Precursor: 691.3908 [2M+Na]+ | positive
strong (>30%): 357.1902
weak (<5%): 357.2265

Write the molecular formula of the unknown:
C17H26N4O3
MS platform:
Bruker timsTOF Pro 2
Energy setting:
20 eV
CCS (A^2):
258.4
